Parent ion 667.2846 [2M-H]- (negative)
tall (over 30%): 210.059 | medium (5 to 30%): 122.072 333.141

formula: C16H22N4O2S
fragments: 210.059 C10H12NO2S-, 122.072 C6H8N3-
rdbe: 8
groups: sulfonamide; benzene ring
smiles: Cc1nc(C(C)(C)NS(=O)(=O)c2ccc3c(c2)CCCC3)n[nH]1
instrument: Bruker timsTOF Pro 2
collision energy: 40 eV
ccs: 242.1
